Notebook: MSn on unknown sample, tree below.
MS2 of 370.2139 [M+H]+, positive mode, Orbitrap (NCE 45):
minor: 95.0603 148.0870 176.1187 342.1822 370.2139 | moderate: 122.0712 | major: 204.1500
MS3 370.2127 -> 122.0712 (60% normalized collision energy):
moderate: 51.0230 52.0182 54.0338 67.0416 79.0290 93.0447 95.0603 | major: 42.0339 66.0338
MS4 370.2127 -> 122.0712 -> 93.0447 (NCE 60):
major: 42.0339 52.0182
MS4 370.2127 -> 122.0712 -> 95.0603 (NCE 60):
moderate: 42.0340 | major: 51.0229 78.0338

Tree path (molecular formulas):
C21H28N3O3+ -(C15H20O3)-> C6H8N3+ -(CH3N)-> C5H5N2+
C21H28N3O3+ -(C15H20O3)-> C6H8N3+ -(CHN)-> C5H7N2+
Question: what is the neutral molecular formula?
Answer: C21H27N3O3
Question: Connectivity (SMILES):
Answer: CCOC(=O)c1ccc(OCCC2CCN(c3ccc(C)nn3)CC2)cc1
Question: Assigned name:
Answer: Pirodavir
